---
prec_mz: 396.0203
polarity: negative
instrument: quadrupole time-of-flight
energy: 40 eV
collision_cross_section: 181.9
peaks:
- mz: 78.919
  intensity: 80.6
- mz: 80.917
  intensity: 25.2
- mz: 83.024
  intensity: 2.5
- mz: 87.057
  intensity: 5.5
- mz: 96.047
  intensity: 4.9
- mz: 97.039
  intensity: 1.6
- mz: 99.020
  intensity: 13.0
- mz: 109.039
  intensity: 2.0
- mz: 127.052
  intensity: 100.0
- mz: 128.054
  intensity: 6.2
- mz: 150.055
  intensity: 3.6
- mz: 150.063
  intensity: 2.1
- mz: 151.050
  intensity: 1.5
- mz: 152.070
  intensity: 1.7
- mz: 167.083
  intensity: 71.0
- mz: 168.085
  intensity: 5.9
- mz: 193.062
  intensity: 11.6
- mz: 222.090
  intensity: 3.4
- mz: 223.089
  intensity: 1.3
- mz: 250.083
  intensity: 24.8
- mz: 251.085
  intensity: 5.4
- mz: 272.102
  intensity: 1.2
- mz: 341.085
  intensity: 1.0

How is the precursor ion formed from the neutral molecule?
[M-H]-
Proposed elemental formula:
C15H16BrN3O5
Main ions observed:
250.083 C11H12N3O4-; 193.062 C9H9N2O3-; 167.083 C8H11N2O2-; 127.052 C5H7N2O2-; 99.020 C3H3N2O2-; 96.047 C5H6NO-; 87.057 C3H7N2O-; 78.919 Br-
Telltale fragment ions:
78.919 = bromide
How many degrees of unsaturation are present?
9
Output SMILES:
CC(NC(=O)CNC(=O)c1ccc(Br)o1)C(=O)NCc1ccco1
Proper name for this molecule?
2-{2-[(5-bromofuran-2-yl)formamido]acetamido}-N-[(furan-2-yl)methyl]propanamide
